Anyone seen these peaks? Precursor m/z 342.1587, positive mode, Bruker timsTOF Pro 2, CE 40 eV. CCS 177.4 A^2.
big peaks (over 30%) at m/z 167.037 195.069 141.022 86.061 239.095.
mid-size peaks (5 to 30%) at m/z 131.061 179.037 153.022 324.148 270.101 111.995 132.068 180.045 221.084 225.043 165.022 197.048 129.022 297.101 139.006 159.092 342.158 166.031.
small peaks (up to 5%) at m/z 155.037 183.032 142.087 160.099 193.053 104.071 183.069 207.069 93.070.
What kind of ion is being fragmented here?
[M+H]+
Which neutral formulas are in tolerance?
C16H24ClN3O3 (+2.4 ppm), C14H21ClFN7 (-4.9 ppm), C19H20FN3O2 (-7.4 ppm), C16H27Cl2F2N (+7.5 ppm); 44 CHNOPSFCl formulas within 10 ppm
Which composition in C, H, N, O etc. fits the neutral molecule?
C16H24ClN3O3
Precursor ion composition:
C16H25ClN3O3+
MS2 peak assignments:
239.095 C12H16ClN2O+; 195.069 C10H12ClN2+; 167.037 C8H8ClN2+; 141.022 C6H6ClN2+; 86.061 C4H8NO+
Deduced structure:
CN(C)C(=O)COCC1CN(c2ccc(Cl)cn2)CC(C)(C)O1
